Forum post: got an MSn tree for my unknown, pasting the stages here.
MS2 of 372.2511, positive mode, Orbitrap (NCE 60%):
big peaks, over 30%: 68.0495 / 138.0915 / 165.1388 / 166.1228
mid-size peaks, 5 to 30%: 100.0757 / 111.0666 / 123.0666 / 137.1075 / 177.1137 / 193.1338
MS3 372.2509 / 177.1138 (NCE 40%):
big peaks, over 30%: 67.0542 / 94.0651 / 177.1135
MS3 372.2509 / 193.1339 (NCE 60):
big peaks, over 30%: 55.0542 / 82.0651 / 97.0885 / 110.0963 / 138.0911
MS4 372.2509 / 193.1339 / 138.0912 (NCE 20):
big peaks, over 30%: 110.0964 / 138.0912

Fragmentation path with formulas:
C19H30N7O+, minus C10H17N3O gives C9H13N4+
adduct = [M+H]+
formula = C19H29N7O
smiles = Cc1cc(C)n(Cc2nnc(N3CCC(N4CCCCC4=O)CC3)n2C)n1
name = 1'-{5-[(3,5-dimethyl-1H-pyrazol-1-yl)methyl]-4-methyl-4H-1,2,4-triazol-3-yl}-[1,4'-bipiperidin]-2-one
